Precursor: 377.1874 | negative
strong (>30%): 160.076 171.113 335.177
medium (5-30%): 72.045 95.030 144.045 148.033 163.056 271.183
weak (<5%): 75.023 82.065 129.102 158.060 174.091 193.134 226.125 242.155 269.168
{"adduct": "[M-H]-", "neutral_mass": "378.1955", "candidate_formulas": "C20H27FN2O4 (-2.1 ppm), C20H33ClF2S (-3.4 ppm), C16H31FN4OS2 (+6.2 ppm), C16H31N2O6P (+7.1 ppm), C12H26N8O6 (-7.5 ppm); 63 CHNOPSFCl formulas within 10 ppm", "formula": "C20H27FN2O4", "fragments": "335.177 C18H24FN2O3-, 171.113 C8H15N2O2-, 160.076 C10H10NO-", "smiles": "CC(=O)N(CC(=O)O)C1CCCN(C(=O)CC(C)c2ccccc2F)CC1", "instrument": "Bruker timsTOF Pro 2", "collision_energy": "40 eV", "ccs": "198.2"}
